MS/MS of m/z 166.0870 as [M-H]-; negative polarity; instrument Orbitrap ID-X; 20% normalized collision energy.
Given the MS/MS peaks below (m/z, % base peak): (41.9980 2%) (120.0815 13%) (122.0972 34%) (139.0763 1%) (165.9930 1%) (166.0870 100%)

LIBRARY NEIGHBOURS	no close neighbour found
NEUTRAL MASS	167.0946
CANDIDATE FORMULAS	C9H13NO2 (-2.1 ppm), C4H14ClN5 (+3.0 ppm)
FORMULA	C9H13NO2
SMILES	N#CC1CCCC(CC(=O)O)C1
NAME	2-(3-CYANOCYCLOHEXYL)ACETIC ACID
